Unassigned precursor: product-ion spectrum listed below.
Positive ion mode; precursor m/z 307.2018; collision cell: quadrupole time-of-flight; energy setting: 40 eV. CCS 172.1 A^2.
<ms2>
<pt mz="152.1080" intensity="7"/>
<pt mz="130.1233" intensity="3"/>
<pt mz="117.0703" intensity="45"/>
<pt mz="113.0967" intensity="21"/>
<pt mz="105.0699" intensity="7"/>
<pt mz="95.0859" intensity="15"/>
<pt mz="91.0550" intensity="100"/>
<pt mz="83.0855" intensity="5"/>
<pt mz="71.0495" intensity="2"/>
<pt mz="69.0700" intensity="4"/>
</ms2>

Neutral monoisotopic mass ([M+H]+): 307.2018 - 1.0073 = 306.1945 Da
10 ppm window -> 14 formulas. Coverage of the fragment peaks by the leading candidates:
C17H26N2O3 +0.6 ppm, 100%
C10H26N8OS -1.6 ppm, 27%
C11H27N6O2P +4.0 ppm, 75%
C15H23FN6 -7.5 ppm, 84%
C13H22N8O +9.4 ppm, 100%
Tie-break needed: C17H26N2O3 = C13H22N8O on fragment coverage. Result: C17H26N2O3 (+0.6 ppm, RDBE 6).
Explaining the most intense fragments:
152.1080 C9H14NO+, loss of C8H13NO2
117.0703 C9H9+, loss of C8H18N2O3
113.0967 C7H13O+, loss of C10H14N2O2
105.0699 C8H9+, loss of C9H18N2O3
95.0859 C7H11+, loss of C10H16N2O3
91.0550 C7H7+, loss of C10H20N2O3; benzyl/tropylium
83.0855 C6H11+, loss of C11H16N2O3
Which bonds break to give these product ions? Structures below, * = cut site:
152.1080 *NC(CO)Cc1ccccc1
117.0703 *CC(*)Cc1ccccc1
113.0967 *C(C)C1CCOCC1
105.0699 *C(*)Cc1ccccc1
Identified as 3-[(2S)-1-hydroxy-3-phenylpropan-2-yl]-1-[1-(oxan-4-yl)ethyl]urea (C17H26N2O3); SMILES: CC(NC(=O)NC(CO)Cc1ccccc1)C1CCOCC1
